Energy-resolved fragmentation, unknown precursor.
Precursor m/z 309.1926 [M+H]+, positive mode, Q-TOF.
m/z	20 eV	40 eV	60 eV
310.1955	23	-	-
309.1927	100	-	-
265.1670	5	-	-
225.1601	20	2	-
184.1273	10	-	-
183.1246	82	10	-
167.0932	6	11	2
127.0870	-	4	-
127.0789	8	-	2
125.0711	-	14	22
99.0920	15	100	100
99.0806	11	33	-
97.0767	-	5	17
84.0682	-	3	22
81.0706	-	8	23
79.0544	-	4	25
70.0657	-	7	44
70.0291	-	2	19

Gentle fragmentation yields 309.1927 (C15H25N4O3+) as the main ion, while stronger fragmentation makes 99.0920 (C5H11N2+) the main ion.
What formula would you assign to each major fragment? 225.1601 C12H21N2O2+; 183.1246 C8H15N4O+; 167.0932 C7H11N4O+; 125.0711 C6H9N2O+; 99.0920 C5H11N2+; 99.0806 C6H11O+; 97.0767 C5H9N2+; 84.0682 C4H8N2+. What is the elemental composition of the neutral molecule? C15H24N4O3. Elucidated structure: Cc1nc(CN2CCN(C(=O)C3CCCOC3C)CC2)no1. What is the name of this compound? 1-[(5-methyl-1,2,4-oxadiazol-3-yl)methyl]-4-(2-methyloxane-3-carbonyl)piperazine.
